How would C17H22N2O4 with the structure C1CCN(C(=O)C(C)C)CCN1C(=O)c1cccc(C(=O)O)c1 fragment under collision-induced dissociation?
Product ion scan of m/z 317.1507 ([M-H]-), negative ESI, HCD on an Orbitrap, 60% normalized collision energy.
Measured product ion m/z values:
M/Z	Relative intensity
41.9981	100
44.9977	47
68.0502	14
70.0657	82
85.0654	49
86.0606	13
112.0764	56
119.0496	25
120.0450	99
146.0607	22
